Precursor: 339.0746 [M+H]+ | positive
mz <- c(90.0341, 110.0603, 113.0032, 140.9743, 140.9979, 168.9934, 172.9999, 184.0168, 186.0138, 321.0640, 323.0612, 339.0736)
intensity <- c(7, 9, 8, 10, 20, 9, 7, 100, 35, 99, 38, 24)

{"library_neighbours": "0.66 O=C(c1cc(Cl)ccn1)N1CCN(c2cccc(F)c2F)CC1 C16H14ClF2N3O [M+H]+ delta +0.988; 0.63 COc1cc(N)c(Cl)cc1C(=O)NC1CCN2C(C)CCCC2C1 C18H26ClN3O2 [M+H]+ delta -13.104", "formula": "C15H15ClN2O5", "fragments": "321.0640 C15H14ClN2O4+, 184.0168 C8H7ClNO2+, 140.9743 C6H2ClO2+", "neutral_losses": "H2O (water) to 321.0640", "smiles": "COc1cc(NC(=O)Cc2c(C)noc2C)c(Cl)cc1C(=O)O", "instrument": "Bruker timsTOF Pro 2", "collision_energy": "20/40/60 eV combined", "ccs": "185.5"}
